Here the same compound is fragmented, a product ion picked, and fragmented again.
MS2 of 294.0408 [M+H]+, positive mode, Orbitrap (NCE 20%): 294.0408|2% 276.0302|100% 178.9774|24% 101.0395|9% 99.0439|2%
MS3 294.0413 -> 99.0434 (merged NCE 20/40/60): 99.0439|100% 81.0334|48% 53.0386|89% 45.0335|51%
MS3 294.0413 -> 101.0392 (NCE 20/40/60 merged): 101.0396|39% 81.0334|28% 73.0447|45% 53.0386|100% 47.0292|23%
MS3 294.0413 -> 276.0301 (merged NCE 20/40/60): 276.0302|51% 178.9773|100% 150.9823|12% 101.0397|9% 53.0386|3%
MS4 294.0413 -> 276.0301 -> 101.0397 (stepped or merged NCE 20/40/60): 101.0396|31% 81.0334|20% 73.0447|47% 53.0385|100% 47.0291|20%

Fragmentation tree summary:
C11H11F3NO3S+ -(C6H4F3NOS)-> C5H7O2+
C11H11F3NO3S+ -(H2O)-> C11H9F3NO2S+
1. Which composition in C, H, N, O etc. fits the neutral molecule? C11H10F3NO3S
2. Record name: 1-({[4-(trifluoromethyl)thiophen-3-yl]formamido}methyl)cyclopropane-1-carboxylic acid
3. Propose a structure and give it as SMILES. N(CC1(C(=O)O)CC1)C(=O)c1cscc1C(F)(F)F
